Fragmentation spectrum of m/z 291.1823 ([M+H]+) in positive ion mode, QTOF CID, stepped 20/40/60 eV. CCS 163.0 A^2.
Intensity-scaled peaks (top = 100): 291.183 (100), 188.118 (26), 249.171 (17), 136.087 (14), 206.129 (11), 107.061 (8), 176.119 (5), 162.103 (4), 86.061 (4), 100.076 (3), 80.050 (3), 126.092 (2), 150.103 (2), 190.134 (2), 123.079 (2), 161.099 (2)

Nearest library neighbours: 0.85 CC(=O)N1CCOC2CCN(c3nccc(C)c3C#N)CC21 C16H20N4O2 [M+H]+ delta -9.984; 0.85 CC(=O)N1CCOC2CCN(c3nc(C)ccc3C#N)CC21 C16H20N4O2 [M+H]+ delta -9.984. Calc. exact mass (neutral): 290.1743. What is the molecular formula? C15H22N4O2. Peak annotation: 249.171 C13H21N4O+; 206.129 C11H16N3O+; 188.118 C11H14N3+; 176.119 C10H14N3+; 162.103 C9H12N3+; 136.087 C7H10N3+; 107.061 C6H7N2+; 86.061 C4H8NO+. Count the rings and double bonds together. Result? 7. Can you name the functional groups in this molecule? amide, piperidine, morpholine, pyrimidine. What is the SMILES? CC(=O)N1CCOC2CCN(c3ncc(C)c(C)n3)CC21. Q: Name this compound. 1-[6-(4,5-dimethylpyrimidin-2-yl)-octahydro-2H-pyrido[4,3-b][1,4]oxazin-4-yl]ethan-1-one.
